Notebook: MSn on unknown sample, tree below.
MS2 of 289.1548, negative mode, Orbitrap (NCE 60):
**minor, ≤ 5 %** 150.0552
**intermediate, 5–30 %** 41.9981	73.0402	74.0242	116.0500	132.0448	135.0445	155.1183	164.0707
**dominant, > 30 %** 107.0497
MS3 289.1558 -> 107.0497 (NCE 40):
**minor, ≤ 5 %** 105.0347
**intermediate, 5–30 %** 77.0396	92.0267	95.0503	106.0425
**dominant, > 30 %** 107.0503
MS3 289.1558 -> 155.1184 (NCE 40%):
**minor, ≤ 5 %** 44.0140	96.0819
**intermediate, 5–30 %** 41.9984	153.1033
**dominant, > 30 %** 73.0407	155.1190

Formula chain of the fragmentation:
C16H21N2O3- -(C9H14N2O2)-> C7H7O-
C16H21N2O3- -(C8H6O2)-> C8H15N2O-
{"adduct": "[M-H]-", "formula": "C16H22N2O3", "smiles": "Cc1ccc(O)c(C(=O)NCC(=O)NC2CCCCC2)c1"}
